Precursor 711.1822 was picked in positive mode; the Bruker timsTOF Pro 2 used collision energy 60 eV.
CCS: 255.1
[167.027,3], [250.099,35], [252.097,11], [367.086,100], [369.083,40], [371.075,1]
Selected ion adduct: [2M+Na]+
Molecular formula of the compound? C15H21ClN2O3S
What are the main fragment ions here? 250.099 C14H17ClNO+
Annotation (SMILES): O=S(=O)(CC1CCCN1C(=O)c1cc(C)c(C)cc1Cl)NC
